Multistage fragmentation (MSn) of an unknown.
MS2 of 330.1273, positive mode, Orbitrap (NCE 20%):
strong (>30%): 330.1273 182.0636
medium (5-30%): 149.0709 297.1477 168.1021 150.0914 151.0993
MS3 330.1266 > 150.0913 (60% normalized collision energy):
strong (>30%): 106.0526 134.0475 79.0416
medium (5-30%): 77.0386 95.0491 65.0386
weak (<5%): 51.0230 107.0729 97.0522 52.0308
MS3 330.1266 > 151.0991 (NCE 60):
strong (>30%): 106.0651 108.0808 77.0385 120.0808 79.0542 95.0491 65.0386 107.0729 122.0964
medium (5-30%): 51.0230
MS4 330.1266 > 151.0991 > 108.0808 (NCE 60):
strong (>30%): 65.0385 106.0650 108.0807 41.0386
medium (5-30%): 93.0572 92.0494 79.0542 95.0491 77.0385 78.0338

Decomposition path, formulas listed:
C17H20N3O2S+ -(C8H8N2OS)-> C9H12NO+
C17H20N3O2S+ -(C8H7N2OS)-> C9H13NO+ -(C2H3O)-> C7H10N+
How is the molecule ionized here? [M+H]+
Suggest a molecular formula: C17H19N3O2S
What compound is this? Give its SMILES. COc1ccc2nc(SCc3ncc(C)c(OC)c3C)[nH]c2c1
Best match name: Ufiprazole
